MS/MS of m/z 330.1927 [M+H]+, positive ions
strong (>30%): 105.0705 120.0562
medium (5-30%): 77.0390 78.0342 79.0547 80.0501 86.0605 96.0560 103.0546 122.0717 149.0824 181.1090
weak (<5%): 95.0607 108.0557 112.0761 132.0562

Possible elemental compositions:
C17H23N5O2 (+0.8 ppm), C12H24ClN9 (+3.4 ppm), C12H29FN3O4P (-7.7 ppm), C17H28FNO2S (+8.9 ppm); 26 CHNOPSFCl formulas within 10 ppm
What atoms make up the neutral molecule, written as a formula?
C17H23N5O2
Which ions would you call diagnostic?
77.0390 = phenyl
Proposed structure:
COC1CC(c2ncn[nH]2)N(CC(=O)NCc2ccccc2C)C1
Compound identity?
2-[(2S,4R)-4-methoxy-2-(1H-1,2,4-triazol-5-yl)pyrrolidin-1-yl]-N-[(2-methylphenyl)methyl]acetamide
Instrument:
Bruker timsTOF Pro 2
Collision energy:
60 eV
Collision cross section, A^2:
180.2
